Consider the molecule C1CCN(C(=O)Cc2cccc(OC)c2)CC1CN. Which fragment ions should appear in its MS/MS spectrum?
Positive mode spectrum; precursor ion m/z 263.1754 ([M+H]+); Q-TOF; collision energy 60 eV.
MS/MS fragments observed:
77.039	243	C6H5+
78.047	328	C6H6+
91.055	999	C7H7+
98.097	222	C6H12N+
106.042	141	C7H6O+
121.066	927	C8H9O+
